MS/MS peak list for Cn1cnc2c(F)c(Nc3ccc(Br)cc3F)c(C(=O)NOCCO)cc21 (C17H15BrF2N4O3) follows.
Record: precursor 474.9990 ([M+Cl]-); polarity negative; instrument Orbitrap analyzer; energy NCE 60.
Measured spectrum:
idx	ProductMz	Abund	Annotation
1	78.918	100	Br-
2	108.996	22
3	361.960	19
